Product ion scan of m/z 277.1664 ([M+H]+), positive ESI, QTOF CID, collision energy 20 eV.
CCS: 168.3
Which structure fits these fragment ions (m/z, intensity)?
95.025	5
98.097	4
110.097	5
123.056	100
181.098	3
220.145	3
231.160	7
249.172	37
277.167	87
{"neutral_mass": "276.1586", "formula": "C14H20N4O2", "rdbe": "7", "groups": "amide; lactam; piperazine; pyrazole", "smiles": "O=C(c1cnn(CC)c1)N1CC(=O)NC2CCCCC21"}
